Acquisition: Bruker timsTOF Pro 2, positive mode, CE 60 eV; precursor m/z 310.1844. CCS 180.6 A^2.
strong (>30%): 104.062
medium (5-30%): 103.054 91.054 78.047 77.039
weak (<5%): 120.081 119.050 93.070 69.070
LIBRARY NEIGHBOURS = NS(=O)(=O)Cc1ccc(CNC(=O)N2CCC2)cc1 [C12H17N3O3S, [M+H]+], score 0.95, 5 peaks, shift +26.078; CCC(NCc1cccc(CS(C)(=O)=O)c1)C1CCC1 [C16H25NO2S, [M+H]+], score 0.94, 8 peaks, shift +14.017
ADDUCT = [M+H]+
NEUTRAL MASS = 309.1763
CANDIDATE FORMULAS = C14H28FNO3S (-0.9 ppm), C15H21F2N5 (+2.0 ppm), C17H27NO2S (+2.8 ppm); 15 CHNOPSFCl formulas within 10 ppm
FORMULA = C17H27NO2S
DIAGNOSTIC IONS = 91.054 = benzyl/tropylium, 77.039 = phenyl
SMILES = c1(CS(C)(=O)=O)ccc(CNC2CCC(C)C(C)C2)cc1
